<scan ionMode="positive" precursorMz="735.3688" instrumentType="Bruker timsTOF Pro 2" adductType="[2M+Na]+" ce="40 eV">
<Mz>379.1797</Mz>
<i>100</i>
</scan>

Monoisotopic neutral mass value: 356.1900. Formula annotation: C21H25FN2O2. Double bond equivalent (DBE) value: 10.
